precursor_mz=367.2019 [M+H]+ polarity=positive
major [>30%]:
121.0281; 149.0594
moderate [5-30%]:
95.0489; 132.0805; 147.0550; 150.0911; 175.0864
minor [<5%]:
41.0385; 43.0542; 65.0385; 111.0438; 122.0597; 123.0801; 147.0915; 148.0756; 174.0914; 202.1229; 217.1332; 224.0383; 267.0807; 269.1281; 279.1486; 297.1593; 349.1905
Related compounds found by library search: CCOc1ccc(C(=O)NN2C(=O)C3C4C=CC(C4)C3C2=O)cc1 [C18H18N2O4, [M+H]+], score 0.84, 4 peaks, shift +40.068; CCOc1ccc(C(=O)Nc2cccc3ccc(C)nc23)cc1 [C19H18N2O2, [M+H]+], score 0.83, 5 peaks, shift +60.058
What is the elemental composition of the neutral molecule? C22H26N2O3
What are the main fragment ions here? 175.0864 C10H11N2O+; 149.0594 C9H9O2+; 121.0281 C7H5O2+
In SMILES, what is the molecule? CCOc1ccc(C(=O)Nc2ccc3c(c2)N(C(=O)C(C)C)CCC3)cc1
Instrument: Orbitrap ID-X
Energy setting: NCE 60%
